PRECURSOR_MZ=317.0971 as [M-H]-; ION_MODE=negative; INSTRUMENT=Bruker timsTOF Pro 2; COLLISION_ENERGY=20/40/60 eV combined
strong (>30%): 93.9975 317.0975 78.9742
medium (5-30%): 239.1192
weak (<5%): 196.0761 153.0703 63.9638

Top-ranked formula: C16H18N2O3S. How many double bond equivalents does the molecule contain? 9. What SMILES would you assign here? CS(=O)(=O)NCCNC(=O)c1ccc(-c2ccccc2)cc1.
